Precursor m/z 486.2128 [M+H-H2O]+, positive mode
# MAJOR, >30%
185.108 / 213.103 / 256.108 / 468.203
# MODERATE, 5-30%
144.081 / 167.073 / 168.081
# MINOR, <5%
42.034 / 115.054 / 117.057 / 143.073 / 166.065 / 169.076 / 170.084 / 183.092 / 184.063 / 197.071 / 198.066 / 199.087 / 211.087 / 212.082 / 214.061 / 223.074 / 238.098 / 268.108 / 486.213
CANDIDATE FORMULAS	C21H37Cl2F6NO (+0.9 ppm), C27H29N5O5 (-1.6 ppm), C25H36F3NO2S2 (+4.2 ppm); 124 CHNOPSFCl formulas within 5 ppm
FORMULA	C27H29N5O5
FRAGMENTS	468.203 C27H26N5O3+; 256.108 C14H14N3O2+; 213.103 C13H13N2O+; 185.108 C12H13N2+; 168.081 C12H10N+
CLASS	Diazanaphthalenes / Benzodiazines
NP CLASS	Alkaloids / Anthranilic acid alkaloids / Quinazoline alkaloids
NAME	Scequinadoline I
SMILES	N1C2N(C(=O)C1(C)C)c1ccccc1C2(O)CC1C(=O)NC(O)(C(C)C)c2nc3ccccc3c(=O)n21
INSTRUMENT	Orbitrap ID-X, MSn scans merged into one pseudo-MS2
COLLISION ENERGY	NCE 15/20/40/60 merged
